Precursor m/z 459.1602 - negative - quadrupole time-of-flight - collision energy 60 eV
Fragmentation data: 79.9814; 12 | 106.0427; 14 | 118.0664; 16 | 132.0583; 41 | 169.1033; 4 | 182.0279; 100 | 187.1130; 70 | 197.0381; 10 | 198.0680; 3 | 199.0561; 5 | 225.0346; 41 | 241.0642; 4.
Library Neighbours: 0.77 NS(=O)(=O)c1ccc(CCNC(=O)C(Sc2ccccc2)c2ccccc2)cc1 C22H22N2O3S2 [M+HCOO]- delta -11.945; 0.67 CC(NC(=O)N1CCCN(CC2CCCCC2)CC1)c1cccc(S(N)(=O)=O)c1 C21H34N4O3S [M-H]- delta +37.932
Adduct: [M+HCOO]-
Neutral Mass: 414.1613
Formula: C22H26N2O4S
Precursor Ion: C23H27N2O6S-
Fragments: 241.0642 C10H13N2O3S-; 197.0381 C8H9N2O2S-; 187.1130 C13H15O-; 182.0279 C8H8NO2S-; 132.0583 C9H8O-; 118.0664 C8H8N-; 106.0427 C7H6O-; 79.9814 H2NO2S-
Smiles: CC(NC(=O)C1CC12CC(C)(C)Oc1ccccc12)c1cccc(S(N)(=O)=O)c1
